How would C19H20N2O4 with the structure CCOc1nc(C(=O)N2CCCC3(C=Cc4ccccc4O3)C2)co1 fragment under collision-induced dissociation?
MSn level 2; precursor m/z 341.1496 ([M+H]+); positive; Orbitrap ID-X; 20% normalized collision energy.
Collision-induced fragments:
+++, > 30 % | 185.0961 [C13H13O+] 202.1226 [C13H16NO+] 313.1185 [C17H17N2O4+] 341.1494 [C19H21N2O4+]
++, 5–30 % | 169.0609 [C7H9N2O3+] 201.1148 [C13H15NO+] 228.1022 [C14H14NO2+] 252.1019
